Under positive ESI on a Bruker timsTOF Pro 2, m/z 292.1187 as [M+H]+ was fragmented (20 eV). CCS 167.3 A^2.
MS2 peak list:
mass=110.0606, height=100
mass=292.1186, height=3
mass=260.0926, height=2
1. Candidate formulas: C8H14F5N5O (-1.5 ppm), C7H19ClFN5O4 (+1.6 ppm), C16H13N5O (-2.0 ppm), C15H17NO5 (+2.6 ppm), C10H18ClF4N3 (-3.8 ppm); 29 CHNOPSFCl formulas within 10 ppm
2. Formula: C15H17NO5
3. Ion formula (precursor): C15H18NO5+
4. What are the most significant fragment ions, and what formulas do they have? 110.0606 C6H8NO+
5. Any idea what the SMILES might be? COC(=O)c1ccc(OCc2nc(C)c(C)o2)c(OC)c1
